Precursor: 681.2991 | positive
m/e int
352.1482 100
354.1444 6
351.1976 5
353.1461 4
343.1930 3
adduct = [2M+Na]+
formula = C18H23N3OS
rdbe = 9
instrument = Bruker timsTOF Pro 2
collision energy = 20 eV
ccs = 261.0
